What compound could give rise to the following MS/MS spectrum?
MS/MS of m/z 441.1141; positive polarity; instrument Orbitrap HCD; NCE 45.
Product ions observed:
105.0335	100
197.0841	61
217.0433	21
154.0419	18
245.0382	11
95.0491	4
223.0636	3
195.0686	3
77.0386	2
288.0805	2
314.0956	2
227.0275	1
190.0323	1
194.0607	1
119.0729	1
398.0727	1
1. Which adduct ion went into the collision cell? [M+H]+
2. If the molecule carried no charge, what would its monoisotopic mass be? 440.1074
3. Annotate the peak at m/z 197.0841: C10H14ClN2+
4. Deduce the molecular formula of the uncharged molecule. C22H21ClN4O2S
5. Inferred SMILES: O=C(Nc1nc(CC(=O)N2CCN(c3ccccc3Cl)CC2)cs1)c1ccccc1
